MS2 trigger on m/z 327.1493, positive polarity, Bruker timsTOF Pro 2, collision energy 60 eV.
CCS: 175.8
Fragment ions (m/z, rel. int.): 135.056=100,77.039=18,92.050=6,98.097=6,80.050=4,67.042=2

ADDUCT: [M+H]+
FORMULA: C14H22N4O3S
SMILES: CS(=O)(=O)NCC1CCN(C(=O)c2n[nH]c3c2CCC3)CC1
